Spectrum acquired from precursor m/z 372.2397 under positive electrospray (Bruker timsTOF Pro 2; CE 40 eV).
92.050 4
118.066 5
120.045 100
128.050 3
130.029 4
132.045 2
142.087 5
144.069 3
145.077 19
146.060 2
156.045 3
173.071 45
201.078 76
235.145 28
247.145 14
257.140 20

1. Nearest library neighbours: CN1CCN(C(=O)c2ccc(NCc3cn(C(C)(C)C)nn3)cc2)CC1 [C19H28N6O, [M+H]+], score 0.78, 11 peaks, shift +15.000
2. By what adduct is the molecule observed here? [M+H]+
3. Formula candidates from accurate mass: C12H31ClFN9O (0.0 ppm), C11H31FN9O2P (+0.5 ppm), C20H29N5O2 (+0.8 ppm), C16H35ClFN3O3 (-7.2 ppm); 29 CHNOPSFCl formulas within 10 ppm
4. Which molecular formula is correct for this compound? C20H29N5O2
5. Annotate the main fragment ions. 257.140 C14H17N4O+, 247.145 C14H19N2O2+, 235.145 C13H19N2O2+, 201.078 C10H9N4O+, 173.071 C10H9N2O+, 145.077 C9H9N2+, 142.087 C7H12NO2+, 120.045 C7H6NO+
6. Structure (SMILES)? CC(C)(C)n1cc(CNc2ccc(C(=O)N3CCC(CO)CC3)cc2)nn1
